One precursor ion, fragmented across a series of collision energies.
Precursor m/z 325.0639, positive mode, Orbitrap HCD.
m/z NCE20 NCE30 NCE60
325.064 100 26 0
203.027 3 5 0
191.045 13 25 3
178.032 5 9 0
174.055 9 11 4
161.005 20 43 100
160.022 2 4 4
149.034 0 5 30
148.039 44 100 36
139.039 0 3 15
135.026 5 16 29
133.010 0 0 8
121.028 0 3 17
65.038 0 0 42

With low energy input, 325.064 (C17H13N2O3S+) is the prominent product ion; with high energy input, 161.005 (C9H5OS+) is.
Which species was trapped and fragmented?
[M+H]+
Suggest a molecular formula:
C17H12N2O3S
Connectivity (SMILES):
O=C(NN=Cc1ccc2c(c1)OCO2)c1csc2ccccc12
